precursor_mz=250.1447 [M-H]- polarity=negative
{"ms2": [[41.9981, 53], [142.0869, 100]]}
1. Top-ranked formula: C14H21NO3
2. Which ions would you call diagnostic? 41.9981 = cyanate
3. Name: 1-(cyclohex-3-ene-1-carbonyl)-3-methylpiperidine-3-carboxylic acid
4. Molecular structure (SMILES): CC1(C(=O)O)CCCN(C(=O)C2CC=CCC2)C1
5. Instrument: Orbitrap ID-X
6. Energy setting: NCE 60
